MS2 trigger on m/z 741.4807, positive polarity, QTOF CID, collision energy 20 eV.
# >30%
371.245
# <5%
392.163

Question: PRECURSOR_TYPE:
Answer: [2M+H]+
Question: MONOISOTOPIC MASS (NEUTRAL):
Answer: 370.2369
Question: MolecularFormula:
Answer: C21H30N4O2
Question: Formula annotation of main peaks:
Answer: 371.245 C21H31N4O2+
Question: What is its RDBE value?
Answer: 9
